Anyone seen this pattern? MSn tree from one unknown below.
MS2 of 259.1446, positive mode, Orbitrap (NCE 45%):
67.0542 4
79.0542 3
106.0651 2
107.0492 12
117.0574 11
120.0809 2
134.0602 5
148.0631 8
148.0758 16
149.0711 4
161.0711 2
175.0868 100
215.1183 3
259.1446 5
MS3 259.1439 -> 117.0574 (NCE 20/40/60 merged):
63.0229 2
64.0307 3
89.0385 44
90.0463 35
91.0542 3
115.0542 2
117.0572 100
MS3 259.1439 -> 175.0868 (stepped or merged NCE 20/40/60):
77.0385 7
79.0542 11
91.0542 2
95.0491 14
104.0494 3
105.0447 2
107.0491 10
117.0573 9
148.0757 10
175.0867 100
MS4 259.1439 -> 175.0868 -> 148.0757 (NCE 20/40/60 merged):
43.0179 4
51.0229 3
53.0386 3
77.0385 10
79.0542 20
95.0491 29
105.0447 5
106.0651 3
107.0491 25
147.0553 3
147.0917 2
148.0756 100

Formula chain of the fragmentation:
C15H19N2O2+ -(C5H8O)-> C10H11N2O+ -(CHN)-> C9H10NO+
1. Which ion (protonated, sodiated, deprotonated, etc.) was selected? [M+H]+
2. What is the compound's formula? C15H18N2O2
3. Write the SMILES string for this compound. Cc1cccc2nc(N3CCOCC4(CC4)C3)oc12
